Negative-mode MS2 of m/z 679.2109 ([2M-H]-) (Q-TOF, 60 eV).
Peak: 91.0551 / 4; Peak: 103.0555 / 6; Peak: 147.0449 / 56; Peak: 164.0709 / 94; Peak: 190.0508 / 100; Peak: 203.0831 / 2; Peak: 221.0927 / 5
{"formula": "C15H20N2O5S", "smiles": "CN(C(=O)NC(Cc1ccccc1)C(=O)O)C1CCS(=O)(=O)C1"}
